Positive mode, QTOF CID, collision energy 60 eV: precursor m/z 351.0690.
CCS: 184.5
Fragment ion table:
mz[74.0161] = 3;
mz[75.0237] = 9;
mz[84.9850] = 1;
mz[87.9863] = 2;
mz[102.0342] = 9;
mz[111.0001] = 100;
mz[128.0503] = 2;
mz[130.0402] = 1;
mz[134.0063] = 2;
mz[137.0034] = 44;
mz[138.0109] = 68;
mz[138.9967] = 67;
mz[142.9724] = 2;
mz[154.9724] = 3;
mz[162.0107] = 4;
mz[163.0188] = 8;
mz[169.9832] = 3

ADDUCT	[M+H]+
NEUTRAL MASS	350.0604
PRECURSOR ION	C15H16ClN4O2S+
FRAGMENTS	138.9967 C5H3N2OS+, 111.0001 C6H4Cl+, 75.0237 C6H3+, 74.0161 C6H2+
FORMULA	C15H15ClN4O2S
RDBE	10
GROUPS	thioether, benzene ring, aryl chloride
SMILES	CC(C)(C)c1nnc(SCc2noc(-c3ccc(Cl)cc3)n2)o1
